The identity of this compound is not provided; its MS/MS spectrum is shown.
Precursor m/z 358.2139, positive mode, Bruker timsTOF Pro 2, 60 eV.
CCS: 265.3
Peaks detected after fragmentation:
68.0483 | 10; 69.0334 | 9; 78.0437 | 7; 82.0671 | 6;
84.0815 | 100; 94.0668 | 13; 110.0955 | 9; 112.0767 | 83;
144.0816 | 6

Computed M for [M+H]+: 358.2139 - 1.0073 = 357.2066
Formula: C20H27N3O3, +3.9 ppm, RDBE 9 (one of 39 candidates at 10 ppm).
Main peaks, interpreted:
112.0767 C6H10NO+, loss of C14H18N2O2
94.0668 C6H8N+, loss of C14H20N2O3
84.0815 C5H10N+, loss of C15H18N2O3; tetrahydropyridinium (piperidine type)
69.0334 C4H5O+, loss of C16H23N3O2
68.0483 C4H6N+, loss of C16H22N2O3
Structure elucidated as CC(NC(=O)C1CCC1)C(=O)N1CCC(C(=O)Nc2ccccc2)CC1; its formula is C20H27N3O3.
